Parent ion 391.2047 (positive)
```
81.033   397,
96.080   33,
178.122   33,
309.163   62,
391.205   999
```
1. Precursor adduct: [M+H]+
2. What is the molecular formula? C21H30N2O3S
3. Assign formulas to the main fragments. 309.163 C16H25N2O2S+; 178.122 C11H16NO+; 96.080 C6H10N+; 81.033 C5H5O+
4. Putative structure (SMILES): Cc1cc(C)c(C)c(S(=O)(=O)NCC2CCN(Cc3ccco3)CC2)c1C
5. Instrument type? Orbitrap ID-X
6. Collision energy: 20% (normalized)
